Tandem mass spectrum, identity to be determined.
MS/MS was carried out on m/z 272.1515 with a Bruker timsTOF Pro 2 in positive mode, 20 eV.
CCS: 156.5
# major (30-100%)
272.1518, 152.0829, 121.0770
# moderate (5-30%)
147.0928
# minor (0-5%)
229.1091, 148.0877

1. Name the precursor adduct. [M+H]+
2. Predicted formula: C14H17N5O
3. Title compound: 1-methyl-3-[4-(pyridin-2-yl)piperazin-1-yl]-1,2-dihydropyrazin-2-one
4. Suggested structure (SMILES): Cn1ccnc(N2CCN(c3ccccn3)CC2)c1=O
